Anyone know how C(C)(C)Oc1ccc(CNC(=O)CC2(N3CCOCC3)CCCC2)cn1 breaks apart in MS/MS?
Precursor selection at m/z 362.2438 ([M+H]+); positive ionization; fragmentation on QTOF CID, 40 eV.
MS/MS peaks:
154.1238 (1.000) [C9H16NO+] 108.0450 (0.321) [C6H6NO+] 233.1291 (0.139) [C13H17N2O2+] 88.0765 (0.032) [C4H10NO+]
Ion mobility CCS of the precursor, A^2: 197.5
